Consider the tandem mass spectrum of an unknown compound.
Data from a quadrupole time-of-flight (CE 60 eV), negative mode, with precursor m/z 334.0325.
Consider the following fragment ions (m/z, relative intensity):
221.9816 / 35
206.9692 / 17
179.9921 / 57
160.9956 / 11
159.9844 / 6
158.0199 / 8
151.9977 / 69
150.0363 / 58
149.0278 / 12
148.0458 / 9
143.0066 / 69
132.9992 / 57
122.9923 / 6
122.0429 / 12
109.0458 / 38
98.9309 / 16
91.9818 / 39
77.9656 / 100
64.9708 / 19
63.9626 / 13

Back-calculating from [M-H]-, 334.0325 + 1.0073 yields a neutral mass of 335.0398 Da.
Mass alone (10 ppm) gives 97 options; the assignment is C13H15ClFNO4S, error +1.0 ppm, RDBE 6.
Interpreting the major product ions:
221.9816 C7H6ClFNO2S-, loss of C6H8O2
206.9692 C7H5ClFO2S-, loss of C6H9NO2
179.9921 C8H3FNOS-, loss of C5H11ClO3
151.9977 C7H3FNS-, loss of C6H11ClO4
143.0066 C7H5ClF-, loss of C6H9NO4S
109.0458 C7H6F-, loss of C6H8ClNO4S
91.9818 CH2NO2S-, loss of C12H12ClFO2
77.9656 NO2S-, loss of C13H14ClFO2
64.9708 HO2S-, loss of C13H13ClFNO2
ID: Fc1cc(Cl)c(S(=O)(=O)N2CC(C)C(C(=O)O)C2)cc1C  FORMULA: C13H15ClFNO4S
